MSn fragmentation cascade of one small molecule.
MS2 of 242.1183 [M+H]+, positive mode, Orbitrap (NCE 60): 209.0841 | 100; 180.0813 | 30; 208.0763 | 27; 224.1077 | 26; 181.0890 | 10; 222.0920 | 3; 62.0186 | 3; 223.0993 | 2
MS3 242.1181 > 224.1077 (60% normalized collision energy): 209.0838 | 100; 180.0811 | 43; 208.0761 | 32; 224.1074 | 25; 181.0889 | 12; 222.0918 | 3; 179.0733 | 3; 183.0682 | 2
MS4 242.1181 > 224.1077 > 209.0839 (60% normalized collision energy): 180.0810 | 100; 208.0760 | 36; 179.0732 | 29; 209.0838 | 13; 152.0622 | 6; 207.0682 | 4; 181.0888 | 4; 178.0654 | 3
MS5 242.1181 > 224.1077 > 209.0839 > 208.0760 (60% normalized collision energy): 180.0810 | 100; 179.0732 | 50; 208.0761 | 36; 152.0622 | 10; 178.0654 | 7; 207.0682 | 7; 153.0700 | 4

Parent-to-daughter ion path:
C15H16NO2+ -(H2O)-> C15H14NO+ -(CH3)-> C14H11NO+ -(H)-> C14H10NO+
Neutral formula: C15H15NO2
Any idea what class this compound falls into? Benzene and substituted derivatives / Benzoic acids and derivatives
Q: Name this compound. mefenamic acid
Structural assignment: Cc1cccc(Nc2ccccc2C(=O)O)c1C
